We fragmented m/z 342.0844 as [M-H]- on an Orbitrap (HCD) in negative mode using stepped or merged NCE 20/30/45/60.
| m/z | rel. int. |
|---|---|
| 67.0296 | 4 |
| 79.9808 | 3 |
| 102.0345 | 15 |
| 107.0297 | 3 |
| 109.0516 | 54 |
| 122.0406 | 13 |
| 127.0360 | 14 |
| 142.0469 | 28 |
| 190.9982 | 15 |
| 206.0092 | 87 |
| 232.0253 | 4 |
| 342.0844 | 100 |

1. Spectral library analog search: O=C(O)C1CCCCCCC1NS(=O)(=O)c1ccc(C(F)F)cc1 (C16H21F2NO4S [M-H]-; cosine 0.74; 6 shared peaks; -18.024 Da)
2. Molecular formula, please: C13H15F2N5O2S
3. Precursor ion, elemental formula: C13H14F2N5O2S-
4. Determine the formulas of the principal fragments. 206.0092 C7H6F2NO2S-, 190.9982 C7H5F2O2S-, 109.0516 C4H5N4-
5. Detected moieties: sulfonamide, benzene ring, piperazine
6. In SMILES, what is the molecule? c1(S(=O)(=O)N2CCN(c3ncn[nH]3)CC2)cccc(C(F)F)c1
